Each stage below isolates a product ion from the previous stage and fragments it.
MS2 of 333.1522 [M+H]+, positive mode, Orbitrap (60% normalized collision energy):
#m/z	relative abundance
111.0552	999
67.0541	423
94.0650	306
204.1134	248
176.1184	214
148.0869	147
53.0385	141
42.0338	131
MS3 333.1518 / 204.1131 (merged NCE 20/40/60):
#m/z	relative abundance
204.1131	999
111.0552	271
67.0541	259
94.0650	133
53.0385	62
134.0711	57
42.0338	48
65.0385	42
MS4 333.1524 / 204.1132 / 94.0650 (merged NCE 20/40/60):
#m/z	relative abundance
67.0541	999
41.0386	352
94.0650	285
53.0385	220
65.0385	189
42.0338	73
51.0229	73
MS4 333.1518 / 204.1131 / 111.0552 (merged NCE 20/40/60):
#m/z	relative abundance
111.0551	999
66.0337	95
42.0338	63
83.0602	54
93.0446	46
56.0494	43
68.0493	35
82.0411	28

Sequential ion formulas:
C17H19F2N4O+, minus C6H5F2N gives C11H14N3O+, minus C5H6N2O gives C6H8N+
Which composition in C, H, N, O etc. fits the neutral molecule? C17H18F2N4O
What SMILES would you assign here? Cc1ccc(N2CCCC(C(=O)Nc3ccc(F)cc3F)C2)nn1
